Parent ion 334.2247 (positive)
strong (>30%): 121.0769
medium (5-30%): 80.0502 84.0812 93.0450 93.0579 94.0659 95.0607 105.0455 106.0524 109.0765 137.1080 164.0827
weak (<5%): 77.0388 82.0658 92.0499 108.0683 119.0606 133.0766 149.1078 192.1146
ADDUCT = [M+H]+
CANDIDATE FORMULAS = C17H27N5O2 (+2.8 ppm), C17H35NOS2 (+4.3 ppm), C22H27N3 (-9.2 ppm); 12 CHNOPSFCl formulas within 10 ppm
FORMULA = C17H27N5O2
PRECURSOR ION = C17H28N5O2+
FRAGMENTS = 164.0827 C8H10N3O+; 121.0769 C7H9N2+; 109.0765 C6H9N2+; 105.0455 C6H5N2+; 94.0659 C6H8N+
SMILES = CNC(=O)C1(C)CCN(C(=O)NCc2c(C3CCC3)cnn2C)C1
INSTRUMENT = Bruker timsTOF Pro 2
COLLISION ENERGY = 60 eV
CCS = 181.7
